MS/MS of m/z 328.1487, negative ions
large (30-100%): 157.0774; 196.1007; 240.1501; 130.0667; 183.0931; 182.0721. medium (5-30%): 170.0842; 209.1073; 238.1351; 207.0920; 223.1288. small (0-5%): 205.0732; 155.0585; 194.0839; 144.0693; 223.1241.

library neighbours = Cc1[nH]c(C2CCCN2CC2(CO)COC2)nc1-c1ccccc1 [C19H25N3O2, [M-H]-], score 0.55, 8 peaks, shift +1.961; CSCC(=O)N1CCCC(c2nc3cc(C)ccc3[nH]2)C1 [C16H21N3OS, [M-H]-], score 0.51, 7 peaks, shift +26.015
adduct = [M-H]-
formula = C18H23N3OS
smiles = CSCC(=O)N1CCCCC1c1nc(-c2ccc(C)cc2)c[nH]1
name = 1-{2-[4-(4-methylphenyl)-1H-imidazol-2-yl]piperidin-1-yl}-2-(methylsulfanyl)ethan-1-one
instrument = Bruker timsTOF Pro 2
collision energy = 60 eV
ccs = 186.3
